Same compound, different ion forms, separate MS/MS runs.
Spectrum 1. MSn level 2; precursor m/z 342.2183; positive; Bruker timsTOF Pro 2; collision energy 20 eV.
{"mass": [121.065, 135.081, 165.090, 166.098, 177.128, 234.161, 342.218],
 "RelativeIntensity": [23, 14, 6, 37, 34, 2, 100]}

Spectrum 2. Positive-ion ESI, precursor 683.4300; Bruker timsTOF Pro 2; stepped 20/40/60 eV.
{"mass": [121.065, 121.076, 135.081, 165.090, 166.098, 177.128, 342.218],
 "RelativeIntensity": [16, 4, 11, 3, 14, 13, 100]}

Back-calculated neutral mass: 341.2110 from 342.2183 as [M+H]+; 341.2114 from 683.4300 as [2M+H]+.
formula	C20H27N3O2
fragments	from the [M+H]+ precursor, 177.128 C12H17O+; 166.098 C8H12N3O+; 121.065 C8H9O+
smiles	COc1ccccc1C(NC(=O)N(C)Cc1ccncc1)C(C)(C)C
